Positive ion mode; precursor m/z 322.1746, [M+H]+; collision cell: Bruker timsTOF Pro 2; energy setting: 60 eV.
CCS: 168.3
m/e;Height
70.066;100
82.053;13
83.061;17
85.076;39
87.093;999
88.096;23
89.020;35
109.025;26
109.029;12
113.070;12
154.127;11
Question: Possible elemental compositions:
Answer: C14H22F3N3O2 (+2.8 ppm), C16H23N3O4 (-4.8 ppm), C9H23ClF3N7 (+5.5 ppm), C20H20FN3 (+10.0 ppm); 27 CHNOPSFCl formulas within 10 ppm
Question: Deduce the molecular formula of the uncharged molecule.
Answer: C14H22F3N3O2
Question: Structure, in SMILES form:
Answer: CC(C)(C)C(=O)N1CCN(C(=O)NC2(C(F)(F)F)CC2)CC1
